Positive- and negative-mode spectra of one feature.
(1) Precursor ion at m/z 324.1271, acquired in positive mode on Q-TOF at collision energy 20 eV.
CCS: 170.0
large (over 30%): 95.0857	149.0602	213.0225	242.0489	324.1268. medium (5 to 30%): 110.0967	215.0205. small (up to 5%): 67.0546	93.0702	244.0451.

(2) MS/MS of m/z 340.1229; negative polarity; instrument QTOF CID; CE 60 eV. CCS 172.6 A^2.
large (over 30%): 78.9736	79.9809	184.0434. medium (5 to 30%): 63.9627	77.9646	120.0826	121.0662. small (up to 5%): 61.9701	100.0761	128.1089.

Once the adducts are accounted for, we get 341.1304 from 324.1271 as [M+H-H2O]+; 341.1302 from 340.1229 as [M-H]-.
1. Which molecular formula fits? C16H23NO5S
2. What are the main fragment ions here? from the [M+H-H2O]+ precursor, 242.0489 C10H12NO4S+, 213.0225 C9H9O4S+, 149.0602 C9H9O2+, 110.0967 C7H12N+, 95.0857 C7H11+
3. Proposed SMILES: Cc1ccc(S(=O)(=O)NCCCC2(O)CCC2)c(C)c1C(=O)O
